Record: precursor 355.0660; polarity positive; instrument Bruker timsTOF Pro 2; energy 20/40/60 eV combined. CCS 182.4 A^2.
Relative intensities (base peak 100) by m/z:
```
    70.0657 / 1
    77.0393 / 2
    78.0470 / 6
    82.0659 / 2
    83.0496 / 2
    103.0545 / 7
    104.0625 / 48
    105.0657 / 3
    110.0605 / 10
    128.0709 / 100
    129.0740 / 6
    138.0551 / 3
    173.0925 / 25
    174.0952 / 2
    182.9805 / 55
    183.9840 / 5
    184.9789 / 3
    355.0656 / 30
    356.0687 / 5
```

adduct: [M+H]+
formula: C15H19BrN2O3
smiles: CC(NC(=O)CN1CCC(C(=O)O)C1)c1ccc(Br)cc1
